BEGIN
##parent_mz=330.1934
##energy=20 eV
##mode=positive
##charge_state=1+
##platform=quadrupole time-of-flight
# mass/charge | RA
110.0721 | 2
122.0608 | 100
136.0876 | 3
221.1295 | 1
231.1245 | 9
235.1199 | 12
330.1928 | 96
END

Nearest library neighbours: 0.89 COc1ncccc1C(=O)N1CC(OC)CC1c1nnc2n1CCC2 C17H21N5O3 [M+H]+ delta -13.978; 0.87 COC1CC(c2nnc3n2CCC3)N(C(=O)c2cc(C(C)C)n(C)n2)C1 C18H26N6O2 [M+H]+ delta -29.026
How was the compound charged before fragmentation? [M+H]+
Formulas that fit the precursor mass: C14H24FN5O3 (-0.6 ppm), C17H23N5O2 (+2.9 ppm), C9H27N7O4S (+4.9 ppm), C12H24ClN9 (+5.5 ppm); 25 CHNOPSFCl formulas within 10 ppm
What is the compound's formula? C17H23N5O2
Annotated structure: COC1CC(c2nnc3n2CCC3)N(C(=O)c2c(C)ccn2C)C1
